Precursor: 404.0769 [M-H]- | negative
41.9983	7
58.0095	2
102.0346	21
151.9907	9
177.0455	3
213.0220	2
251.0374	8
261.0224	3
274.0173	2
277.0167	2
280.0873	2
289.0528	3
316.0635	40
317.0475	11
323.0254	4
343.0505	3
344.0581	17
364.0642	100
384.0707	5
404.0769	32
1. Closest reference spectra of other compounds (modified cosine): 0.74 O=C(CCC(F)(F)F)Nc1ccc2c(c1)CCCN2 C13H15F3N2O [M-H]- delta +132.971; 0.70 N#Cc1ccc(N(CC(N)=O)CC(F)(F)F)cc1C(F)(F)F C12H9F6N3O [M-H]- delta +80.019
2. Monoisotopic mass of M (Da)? 405.0856
3. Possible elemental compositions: C17H22Cl2FN3OS (-0.7 ppm), C13H25FNO6PS2 (-0.8 ppm), C11H16F5N7S2 (+3.2 ppm), C20H15ClF3N3O (-3.5 ppm), C10H18ClF6N5OS (+4.2 ppm); 103 CHNOPSFCl formulas within 5 ppm
4. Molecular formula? C20H15ClF3N3O
5. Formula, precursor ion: C20H14ClF3N3O-
6. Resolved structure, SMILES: N#Cc1ccc(C2(C3CC3)c3cc(Cl)ccc3NC(=O)N2CC(F)(F)F)cc1
7. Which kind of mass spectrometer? Orbitrap ID-X, MSn scans merged into one pseudo-MS2
8. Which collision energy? stepped or merged NCE 20/30/40/60
